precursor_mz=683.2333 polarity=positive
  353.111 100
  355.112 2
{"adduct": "[2M+Na]+", "neutral_mass": "330.1216", "formula": "C17H18N2O5", "instrument": "Bruker timsTOF Pro 2", "collision_energy": "60 eV", "ccs": "244.3"}
